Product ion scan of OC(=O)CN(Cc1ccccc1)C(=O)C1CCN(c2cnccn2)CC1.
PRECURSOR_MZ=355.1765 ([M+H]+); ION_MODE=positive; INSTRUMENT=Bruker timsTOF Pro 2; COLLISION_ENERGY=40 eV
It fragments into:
81.045 ... 3, 82.066 ... 2, 91.055 ... 36, 95.049 ... 2, 96.056 ... 2, 108.056 ... 100, 134.072 ... 22, 146.072 ... 3, 160.087 ... 6, 162.103 ... 71, 172.087 ... 12, 190.098 ... 47, 208.108 ... 8
